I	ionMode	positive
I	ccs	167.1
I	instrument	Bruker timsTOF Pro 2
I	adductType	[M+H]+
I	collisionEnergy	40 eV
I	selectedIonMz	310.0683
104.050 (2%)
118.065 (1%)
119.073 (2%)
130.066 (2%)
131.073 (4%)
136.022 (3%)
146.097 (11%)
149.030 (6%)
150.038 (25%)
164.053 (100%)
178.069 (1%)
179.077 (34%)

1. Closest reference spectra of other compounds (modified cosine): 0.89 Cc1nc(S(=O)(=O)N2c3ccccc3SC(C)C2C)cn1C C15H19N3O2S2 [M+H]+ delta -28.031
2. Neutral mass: 309.0606
3. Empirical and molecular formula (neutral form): C13H15N3O2S2
4. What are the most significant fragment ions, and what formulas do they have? 179.077 C10H13NS+; 164.053 C9H10NS+; 150.038 C8H8NS+; 149.030 C8H7NS+; 146.097 C10H12N+; 136.022 C7H6NS+
5. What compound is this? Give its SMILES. c1cccc2c1SC(C)C(C)N2S(=O)(=O)c1c[nH]cn1
6. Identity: 4-(1H-imidazole-4-sulfonyl)-2,3-dimethyl-3,4-dihydro-2H-1,4-benzothiazine
